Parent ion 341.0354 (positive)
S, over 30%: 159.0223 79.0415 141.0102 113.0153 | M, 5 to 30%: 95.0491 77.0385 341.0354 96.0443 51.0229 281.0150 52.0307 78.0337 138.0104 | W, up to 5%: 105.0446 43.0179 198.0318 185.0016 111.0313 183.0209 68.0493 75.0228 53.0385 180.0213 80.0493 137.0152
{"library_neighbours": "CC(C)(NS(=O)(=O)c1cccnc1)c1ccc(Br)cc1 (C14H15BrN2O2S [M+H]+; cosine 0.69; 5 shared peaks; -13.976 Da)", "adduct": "[M+H]+", "formula": "C14H13ClN2O4S", "smiles": "O=C(O)CC(NS(=O)(=O)c1cccnc1)c1cccc(Cl)c1", "instrument": "Orbitrap ID-X, MSn scans merged into one pseudo-MS2", "collision_energy": "NCE 20/30/40/60 merged"}
